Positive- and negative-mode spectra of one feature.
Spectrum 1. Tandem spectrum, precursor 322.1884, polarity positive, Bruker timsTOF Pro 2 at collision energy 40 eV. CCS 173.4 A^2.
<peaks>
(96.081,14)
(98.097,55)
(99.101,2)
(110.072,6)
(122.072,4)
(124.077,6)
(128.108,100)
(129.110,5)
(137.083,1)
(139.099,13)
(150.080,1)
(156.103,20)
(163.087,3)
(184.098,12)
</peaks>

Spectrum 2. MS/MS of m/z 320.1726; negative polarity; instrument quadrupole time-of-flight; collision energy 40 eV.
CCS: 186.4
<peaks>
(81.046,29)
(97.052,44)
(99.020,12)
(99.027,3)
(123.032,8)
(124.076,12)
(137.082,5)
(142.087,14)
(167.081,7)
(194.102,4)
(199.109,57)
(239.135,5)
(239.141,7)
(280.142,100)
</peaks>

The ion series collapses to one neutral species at 321.1811 from 322.1884 as [M+H]+; 321.1799 from 320.1726 as [M-H]-.
Question: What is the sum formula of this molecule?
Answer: C15H23N5O3
Question: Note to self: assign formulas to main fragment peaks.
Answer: from the [M-H]- precursor, 142.087 C7H12NO2-; 124.076 C7H10NO-; 99.020 C3H3N2O2-; 97.052 C3H5N4-; 81.046 C4H5N2-
Question: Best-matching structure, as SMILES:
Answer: COC1CCCCN(CC(=O)NCc2nncn2C2CC2)C1=O
Question: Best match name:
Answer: N-[(4-cyclopropyl-4H-1,2,4-triazol-3-yl)methyl]-2-(3-methoxy-2-oxoazepan-1-yl)acetamide
